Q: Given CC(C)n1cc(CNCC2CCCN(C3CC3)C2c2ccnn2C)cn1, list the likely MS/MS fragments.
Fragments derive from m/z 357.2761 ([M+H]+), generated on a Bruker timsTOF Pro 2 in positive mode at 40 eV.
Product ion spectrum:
(81.0452 733) [C4H5N2+] | (83.0609 22) [C4H7N2+] | (95.0609 95) [C5H7N2+] | (110.0719 104) [C5H8N3+] | (110.0971 28) [C7H12N+] | (123.0925 1000) [C7H11N2+] | (124.1134 27) [C8H14N+] | (135.0924 38) [C8H11N2+] | (149.1082 321) [C9H13N2+] | (152.1191 143) [C8H14N3+] | (206.1661 153) [C12H20N3+]
Collision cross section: 189.6
